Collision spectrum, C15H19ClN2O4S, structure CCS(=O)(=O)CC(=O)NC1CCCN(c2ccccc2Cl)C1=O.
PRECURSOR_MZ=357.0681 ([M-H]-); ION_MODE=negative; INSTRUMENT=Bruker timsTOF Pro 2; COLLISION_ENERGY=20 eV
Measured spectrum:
+++ (over 30%):
78.987,107.018,249.043
++ (5 to 30%):
357.069
CCS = 180.1
